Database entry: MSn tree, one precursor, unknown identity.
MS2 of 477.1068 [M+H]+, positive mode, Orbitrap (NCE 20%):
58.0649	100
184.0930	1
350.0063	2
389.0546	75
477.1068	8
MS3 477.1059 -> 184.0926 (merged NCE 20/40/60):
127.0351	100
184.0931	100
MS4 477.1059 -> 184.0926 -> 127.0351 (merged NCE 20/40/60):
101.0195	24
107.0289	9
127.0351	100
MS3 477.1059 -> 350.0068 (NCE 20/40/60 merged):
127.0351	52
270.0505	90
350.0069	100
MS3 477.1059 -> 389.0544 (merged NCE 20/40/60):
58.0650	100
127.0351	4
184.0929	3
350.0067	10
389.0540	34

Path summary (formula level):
C18H23F2N4O5S2+ -(C4H14FNO2)-> C14H9FN3O3S2+
C18H23F2N4O5S2+ -(C4H8O2)-> C14H15F2N4O3S2+
MolecularFormula: C18H22F2N4O5S2. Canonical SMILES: CC(Oc1cc(NS(=O)(=O)N2CCC2)nc(SCc2cccc(F)c2F)n1)C(O)CO.
